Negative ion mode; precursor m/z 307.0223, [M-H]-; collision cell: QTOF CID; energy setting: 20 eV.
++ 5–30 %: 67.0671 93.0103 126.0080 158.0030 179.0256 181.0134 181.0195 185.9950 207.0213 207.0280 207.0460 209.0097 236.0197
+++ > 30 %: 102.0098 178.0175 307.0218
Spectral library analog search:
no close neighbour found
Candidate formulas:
C13H12N2O3S2 (+2.1 ppm), C9H16F3O2PS2 (+4.7 ppm), C14H5FN6S (+5.0 ppm); 86 CHNOPSFCl formulas within 10 ppm
Chemical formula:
C13H12N2O3S2
Fragment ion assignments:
236.0197 C11H10NOS2-, 181.0195 C8H7NO2S-, 102.0098 C7H2O-
2D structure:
CCN(c1ccc(O)cc1)S(=O)(=O)c1ccc(C#N)s1
